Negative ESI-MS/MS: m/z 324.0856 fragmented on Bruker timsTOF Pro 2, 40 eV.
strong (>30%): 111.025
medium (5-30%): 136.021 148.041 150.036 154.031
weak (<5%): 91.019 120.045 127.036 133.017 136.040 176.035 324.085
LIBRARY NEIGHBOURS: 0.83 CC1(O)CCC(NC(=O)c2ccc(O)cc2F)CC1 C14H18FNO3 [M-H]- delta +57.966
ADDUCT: [M-H]-
NEUTRAL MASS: 325.0926
FORMULA: C16H14F3NO3
FRAGMENTS: 154.031 C7H5FNO2-, 150.036 C8H5FNO-, 148.041 C8H6NO2-, 136.021 C7H3FNO-, 127.036 C7H5F2-, 111.025 C6H4FO-, 91.019 C6H3O-
GROUPS: amide, phenol, alcohol, benzene ring, aryl fluoride
SMILES: O=C(NCC(O)Cc1ccc(F)cc1F)c1ccc(O)cc1F
NAME: N-[3-(2,4-difluorophenyl)-2-hydroxypropyl]-2-fluoro-4-hydroxybenzamide
